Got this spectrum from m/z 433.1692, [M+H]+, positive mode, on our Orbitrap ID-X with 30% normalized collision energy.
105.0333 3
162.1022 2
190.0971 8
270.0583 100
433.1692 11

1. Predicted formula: C24H24N4O2S
2. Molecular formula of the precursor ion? C24H25N4O2S+
3. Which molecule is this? 1-{5-BENZOYL-4H,5H,6H,7H-THIENO[3,2-C]PYRIDINE-2-CARBONYL}-4-(PYRIDIN-2-YL)PIPERAZINE
4. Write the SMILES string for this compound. O=C(c1ccccc1)N1CCc2sc(C(=O)N3CCN(c4ccccn4)CC3)cc2C1
